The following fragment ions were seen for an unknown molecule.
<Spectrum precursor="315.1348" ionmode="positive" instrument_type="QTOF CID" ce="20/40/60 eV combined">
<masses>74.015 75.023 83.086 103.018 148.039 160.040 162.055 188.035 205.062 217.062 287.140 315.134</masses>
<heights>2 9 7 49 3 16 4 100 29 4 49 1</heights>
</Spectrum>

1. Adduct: [M+H-H2O]+
2. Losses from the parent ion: CO (carbon monoxide) to 287.140
3. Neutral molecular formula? C17H20N2O5
4. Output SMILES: CCC(CC)(CNC(=O)c1ccc2c(c1)C(=O)N(C)C2=O)C(=O)O
